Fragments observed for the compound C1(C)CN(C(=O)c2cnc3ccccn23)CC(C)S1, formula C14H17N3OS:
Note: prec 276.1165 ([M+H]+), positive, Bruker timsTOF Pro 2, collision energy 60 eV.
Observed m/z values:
strong (>30%): 78.0340 118.0531 119.0606
medium (5-30%): 131.0615 144.0562 145.0402 145.0770 146.0747 174.0670 186.0669
weak (<5%): 73.0103 79.0548 81.0698 88.0215 90.0342 105.0449 117.0459 147.0553 150.0245
CCS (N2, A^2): 163.5
